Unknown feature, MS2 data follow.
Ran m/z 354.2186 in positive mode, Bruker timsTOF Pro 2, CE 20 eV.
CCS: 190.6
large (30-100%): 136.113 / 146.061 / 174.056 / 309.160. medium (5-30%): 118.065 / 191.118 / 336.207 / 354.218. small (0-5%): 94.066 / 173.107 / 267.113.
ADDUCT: [M+H]+
NEUTRAL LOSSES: C2H7N (dimethylamine or ethylamine) to 309.160
FORMULA: C21H27N3O2
GROUPS: amide, aniline nitrogen, benzene ring
SMILES: CC(C)N(C(=O)CNc1ccccc1CC(=O)N(C)C)c1ccccc1
NAME: 2-({2-[(dimethylcarbamoyl)methyl]phenyl}amino)-N-phenyl-N-(propan-2-yl)acetamide
